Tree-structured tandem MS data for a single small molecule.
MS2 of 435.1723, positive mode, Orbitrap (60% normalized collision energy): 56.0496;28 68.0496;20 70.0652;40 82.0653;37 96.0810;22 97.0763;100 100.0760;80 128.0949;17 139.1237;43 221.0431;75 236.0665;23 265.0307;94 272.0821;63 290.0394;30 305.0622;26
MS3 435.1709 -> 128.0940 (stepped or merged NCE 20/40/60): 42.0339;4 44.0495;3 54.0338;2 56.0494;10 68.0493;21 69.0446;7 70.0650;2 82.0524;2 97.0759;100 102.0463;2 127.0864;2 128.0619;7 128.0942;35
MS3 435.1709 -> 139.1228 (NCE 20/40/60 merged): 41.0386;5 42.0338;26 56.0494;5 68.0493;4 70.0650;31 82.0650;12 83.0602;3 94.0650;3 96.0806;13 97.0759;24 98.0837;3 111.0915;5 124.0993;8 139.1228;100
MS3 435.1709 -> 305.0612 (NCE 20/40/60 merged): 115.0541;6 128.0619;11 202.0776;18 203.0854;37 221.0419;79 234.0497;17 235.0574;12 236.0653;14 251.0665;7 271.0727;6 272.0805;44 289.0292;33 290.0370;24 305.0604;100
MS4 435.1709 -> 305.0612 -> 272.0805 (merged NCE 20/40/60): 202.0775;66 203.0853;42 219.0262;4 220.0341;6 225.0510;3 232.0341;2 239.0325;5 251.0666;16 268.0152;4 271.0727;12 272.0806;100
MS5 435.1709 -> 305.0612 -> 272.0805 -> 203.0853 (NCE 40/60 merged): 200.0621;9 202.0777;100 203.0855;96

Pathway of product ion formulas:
C23H26F3N2OS+ -(C17H14F3S)-> C6H12N2O+
C23H26F3N2OS+ -(C15H11F3OS)-> C8H15N2+
C23H26F3N2OS+ -(C6H14N2O)-> C17H12F3S+ -(HS)-> C17H11F3+
{"adduct": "[M+H]+", "formula": "C23H25F3N2OS", "class": "Organoheterocyclic compounds > Benzothiopyrans > 1-benzothiopyrans", "smiles": "OCCN1CCN(CCC=C2c3ccccc3Sc3ccc(C(F)(F)F)cc32)CC1", "name": "Flupenthixol"}
